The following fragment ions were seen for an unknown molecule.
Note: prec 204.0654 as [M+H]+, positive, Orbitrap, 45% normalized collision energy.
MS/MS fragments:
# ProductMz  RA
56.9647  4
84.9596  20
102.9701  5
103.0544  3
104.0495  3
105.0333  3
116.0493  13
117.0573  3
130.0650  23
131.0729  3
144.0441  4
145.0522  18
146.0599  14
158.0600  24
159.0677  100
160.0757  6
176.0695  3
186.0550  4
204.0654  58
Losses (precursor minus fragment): H2O (water) to 186.0550, CO2 (carbon dioxide) to 160.0757, CH2O2 (formic acid (or H2O + CO)) to 158.0600. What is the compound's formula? C11H9NO3. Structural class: Quinolines and derivatives. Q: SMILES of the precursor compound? O=C(O)Cn1ccc(=O)c2ccccc21.
